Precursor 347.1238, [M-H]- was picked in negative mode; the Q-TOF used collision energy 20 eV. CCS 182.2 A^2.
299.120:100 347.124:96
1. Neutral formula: C18H21FN2O2S
2. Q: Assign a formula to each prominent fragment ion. 299.120 C17H16FN2O2-
3. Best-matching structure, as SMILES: CSC1CCCC1N(C)C(=O)c1c[nH]c2c(C)cc(F)cc2c1=O
